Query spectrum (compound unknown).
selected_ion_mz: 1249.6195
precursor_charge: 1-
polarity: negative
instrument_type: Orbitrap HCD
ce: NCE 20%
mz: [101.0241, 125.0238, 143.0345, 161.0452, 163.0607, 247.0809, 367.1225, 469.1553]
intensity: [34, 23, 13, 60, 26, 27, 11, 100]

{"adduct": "[M+HCOO]-", "neutral_mass": "1204.6241", "precursor_ion": "C60H97O27-", "fragments": "469.1553 C18H29O14-, 161.0452 C6H9O5-, 101.0241 C4H5O3-", "formula": "C59H96O25", "class": "Lipids and lipid-like molecules > Prenol lipids > Terpene glycosides", "smiles": "CC1OC(OC2C(CO)OC(OC(=O)C34CCC(C)(C)CC3C3=CCC5C6(C)CCC(OC7OCC(O)C(O)C7OC7OC(CO)C(O)C(O)C7OC7OC(C)C(O)C(O)C7O)C(C)(C)C6CCC5(C)C3(C)CC4)C(O)C2O)C(O)C(O)C1O"}
